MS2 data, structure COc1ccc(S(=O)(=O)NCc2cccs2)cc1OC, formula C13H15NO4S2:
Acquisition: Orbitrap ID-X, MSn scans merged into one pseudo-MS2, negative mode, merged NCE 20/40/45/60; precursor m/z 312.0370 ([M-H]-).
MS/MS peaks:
LARGE [above 30% of base peak]	312.0369 [C13H14NO4S2-],82.9955 [C4H3S-],64.9697 [HO2S-]
MEDIUM [5-30%]	201.0223 [C8H9O4S-],107.0139,122.0373 [C7H6O2-],173.9678,63.9622 [O2S-],123.0448 [C7H7O2-],218.0280,139.0397
SMALL [below 5%]	122.0247,185.9990 [C7H6O4S-],137.0608 [C8H9O2-],138.0323,51.0239
